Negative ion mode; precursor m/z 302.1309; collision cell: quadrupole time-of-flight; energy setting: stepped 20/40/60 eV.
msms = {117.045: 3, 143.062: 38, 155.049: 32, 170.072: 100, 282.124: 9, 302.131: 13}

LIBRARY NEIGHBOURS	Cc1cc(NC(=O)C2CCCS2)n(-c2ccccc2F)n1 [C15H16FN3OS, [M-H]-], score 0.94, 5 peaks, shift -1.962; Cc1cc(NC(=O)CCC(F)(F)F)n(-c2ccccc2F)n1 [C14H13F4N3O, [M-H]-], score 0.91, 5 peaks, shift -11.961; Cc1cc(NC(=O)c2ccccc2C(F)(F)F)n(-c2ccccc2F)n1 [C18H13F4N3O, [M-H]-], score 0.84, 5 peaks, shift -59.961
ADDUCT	[M-H]-
FORMULA	C16H18FN3O2
SMILES	Cc1cc(NC(=O)C2CCOCC2)n(-c2ccccc2F)n1
